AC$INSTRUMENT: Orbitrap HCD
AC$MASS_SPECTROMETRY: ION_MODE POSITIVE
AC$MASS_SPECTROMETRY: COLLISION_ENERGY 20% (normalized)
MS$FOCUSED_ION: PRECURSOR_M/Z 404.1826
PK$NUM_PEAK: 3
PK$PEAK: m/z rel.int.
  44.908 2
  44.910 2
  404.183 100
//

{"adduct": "[M+H]+", "neutral_mass": "403.1757", "formula": "C21H21N7O2", "precursor_ion": "C21H22N7O2+"}
